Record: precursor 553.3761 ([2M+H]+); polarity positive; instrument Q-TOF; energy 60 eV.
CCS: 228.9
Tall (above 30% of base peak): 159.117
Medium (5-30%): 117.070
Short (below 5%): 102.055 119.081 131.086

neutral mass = 276.1838
formula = C16H24N2O2
precursor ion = C32H49N4O4+
fragments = 159.117 C12H15+, 131.086 C10H11+, 119.081 C4H11N2O2+, 117.070 C9H9+, 102.055 C4H8NO2+
smiles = COC(CN)C(=O)NC(C)c1ccc2c(c1)CCCC2
